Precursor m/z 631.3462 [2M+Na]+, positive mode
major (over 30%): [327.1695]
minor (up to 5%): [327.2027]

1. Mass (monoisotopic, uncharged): 304.1787
2. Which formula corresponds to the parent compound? C17H24N2O3
3. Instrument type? Bruker timsTOF Pro 2
4. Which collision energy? 20 eV
5. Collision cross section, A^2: 236.2
